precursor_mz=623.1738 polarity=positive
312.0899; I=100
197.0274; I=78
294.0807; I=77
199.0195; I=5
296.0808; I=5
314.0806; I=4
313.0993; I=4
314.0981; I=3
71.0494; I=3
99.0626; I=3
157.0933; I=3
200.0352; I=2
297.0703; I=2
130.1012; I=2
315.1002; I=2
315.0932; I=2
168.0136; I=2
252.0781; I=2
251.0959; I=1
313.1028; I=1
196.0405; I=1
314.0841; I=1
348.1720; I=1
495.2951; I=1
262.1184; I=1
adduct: [2M+H]+
formula: C14H17NO5S
groups: carboxylic acid, amide, sulfone, benzene ring
smiles: CCS(=O)(=O)c1cccc(C(=O)NC2CC(C(=O)O)C2)c1
instrument: Bruker timsTOF Pro 2
collision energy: stepped 20/40/60 eV
ccs: 237.2
